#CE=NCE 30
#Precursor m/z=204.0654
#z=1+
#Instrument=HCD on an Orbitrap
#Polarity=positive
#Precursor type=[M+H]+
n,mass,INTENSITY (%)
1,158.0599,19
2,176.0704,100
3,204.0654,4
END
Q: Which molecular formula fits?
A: C11H9NO3
Q: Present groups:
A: carboxylic acid; methoxy; benzene ring; pyridine
Q: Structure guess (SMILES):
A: COc1ccc2nc(C(=O)O)ccc2c1
